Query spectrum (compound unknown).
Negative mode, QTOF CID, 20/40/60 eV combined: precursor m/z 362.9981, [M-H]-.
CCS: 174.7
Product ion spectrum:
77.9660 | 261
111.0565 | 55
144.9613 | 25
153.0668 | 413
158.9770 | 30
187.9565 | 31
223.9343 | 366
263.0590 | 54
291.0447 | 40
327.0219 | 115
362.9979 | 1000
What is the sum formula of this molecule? C13H14Cl2N2O4S. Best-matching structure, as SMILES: CC(C)N1C(=O)CC(NS(=O)(=O)c2c(Cl)cccc2Cl)C1=O. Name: 2,6-dichloro-N-[2,5-dioxo-1-(propan-2-yl)pyrrolidin-3-yl]benzene-1-sulfonamide.
